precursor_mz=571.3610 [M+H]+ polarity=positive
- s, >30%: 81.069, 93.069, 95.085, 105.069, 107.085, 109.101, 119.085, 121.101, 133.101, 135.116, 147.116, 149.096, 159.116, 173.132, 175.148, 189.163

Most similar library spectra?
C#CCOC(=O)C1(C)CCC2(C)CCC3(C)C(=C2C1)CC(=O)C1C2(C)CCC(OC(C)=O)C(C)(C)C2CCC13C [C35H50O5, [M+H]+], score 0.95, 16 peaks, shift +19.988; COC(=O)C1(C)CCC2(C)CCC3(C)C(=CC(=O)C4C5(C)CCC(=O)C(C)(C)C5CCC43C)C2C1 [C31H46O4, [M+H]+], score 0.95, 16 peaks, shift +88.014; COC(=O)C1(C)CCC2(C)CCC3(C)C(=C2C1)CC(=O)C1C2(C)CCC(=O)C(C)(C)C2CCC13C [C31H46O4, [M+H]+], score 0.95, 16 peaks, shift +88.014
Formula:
C34H50O7
Which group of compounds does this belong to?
Prenol lipids / Triterpenoids
Identify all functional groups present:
carboxylic acid; ester; ketone
What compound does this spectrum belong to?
carbenoxolone
SMILES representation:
CC1(C(=O)O)CCC2(C)CCC3(C)C(=CC(=O)C4C5(C)CCC(OC(=O)CCC(=O)O)C(C)(C)C5CCC43C)C2C1
Instrument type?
Orbitrap ID-X
Energy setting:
60% (normalized)
